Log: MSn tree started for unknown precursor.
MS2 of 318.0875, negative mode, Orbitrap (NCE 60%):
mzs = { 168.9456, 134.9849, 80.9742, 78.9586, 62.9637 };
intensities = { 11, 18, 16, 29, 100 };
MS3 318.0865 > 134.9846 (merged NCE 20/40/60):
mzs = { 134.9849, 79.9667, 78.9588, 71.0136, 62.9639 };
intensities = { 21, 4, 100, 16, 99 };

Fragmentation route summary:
C9H22NO7P2- -(C6H18NO3P)-> C3H4O4P-
State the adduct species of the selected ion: [M-H]-. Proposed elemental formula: C9H23NO7P2. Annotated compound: Ibandronic Acid. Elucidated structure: CCCCCN(C)CCC(O)(P(=O)(O)O)P(=O)(O)O.
